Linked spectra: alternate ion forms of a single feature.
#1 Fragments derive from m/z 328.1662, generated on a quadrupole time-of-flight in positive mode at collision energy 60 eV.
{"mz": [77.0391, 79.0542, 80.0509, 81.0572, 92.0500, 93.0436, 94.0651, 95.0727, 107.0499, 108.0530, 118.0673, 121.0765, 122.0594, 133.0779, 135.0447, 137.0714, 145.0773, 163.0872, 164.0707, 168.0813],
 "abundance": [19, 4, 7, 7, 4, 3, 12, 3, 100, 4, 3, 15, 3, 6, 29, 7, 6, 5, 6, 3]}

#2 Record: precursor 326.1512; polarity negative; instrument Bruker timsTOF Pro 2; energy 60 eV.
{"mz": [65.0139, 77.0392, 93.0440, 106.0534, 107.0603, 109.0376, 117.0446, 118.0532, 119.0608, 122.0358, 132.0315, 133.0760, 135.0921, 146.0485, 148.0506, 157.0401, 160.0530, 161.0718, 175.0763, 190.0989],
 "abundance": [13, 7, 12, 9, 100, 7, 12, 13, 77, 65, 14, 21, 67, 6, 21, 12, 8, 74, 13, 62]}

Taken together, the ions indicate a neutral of 327.1589 from 328.1662 as [M+H]+; 327.1585 from 326.1512 as [M-H]-.
{"formula": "C18H21N3O3", "fragments": "from the [M+H]+ precursor, 164.0707 C9H10NO2+, 135.0447 C8H7O2+, 121.0765 C7H9N2+, 107.0499 C7H7O+, 77.0391 C6H5+", "smiles": "Cc1ncc(C(=O)N(C)Cc2ccc(C(=O)O)cc2)c(C(C)C)n1"}
